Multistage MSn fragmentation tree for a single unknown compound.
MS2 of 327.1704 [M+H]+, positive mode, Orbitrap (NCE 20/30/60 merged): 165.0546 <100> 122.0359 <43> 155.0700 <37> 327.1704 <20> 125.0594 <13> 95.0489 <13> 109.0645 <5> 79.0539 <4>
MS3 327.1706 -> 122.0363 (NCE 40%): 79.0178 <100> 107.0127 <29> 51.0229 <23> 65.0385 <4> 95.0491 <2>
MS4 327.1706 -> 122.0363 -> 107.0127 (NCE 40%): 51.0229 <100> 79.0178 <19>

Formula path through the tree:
C19H23N2O3+ -(C12H17N2O)-> C7H6O2+ -(CH3)-> C6H3O2+
Formula: C19H22N2O3
Smiles: COc1cc(OC)cc(C(=O)N2CCC(Nc3ccccc3)C2)c1
Name: 1-(3,5-dimethoxybenzoyl)-N-phenylpyrrolidin-3-amine
